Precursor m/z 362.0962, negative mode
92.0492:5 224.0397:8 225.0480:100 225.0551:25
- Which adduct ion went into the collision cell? [M-H]-
- Monoisotopic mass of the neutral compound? 363.1041
- Elemental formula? C20H17N3O2S
- Which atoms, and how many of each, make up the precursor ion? C20H16N3O2S-
- Write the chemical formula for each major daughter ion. 225.0480 C13H9N2S-; 224.0397 C13H8N2S-; 92.0492 C6H6N-
- Translate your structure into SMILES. O=C(NCCc1ccco1)c1cn(-c2ccccc2)nc1-c1cccs1
- MS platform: Bruker timsTOF Pro 2
- CE: 40 eV
- Collision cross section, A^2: 194.5
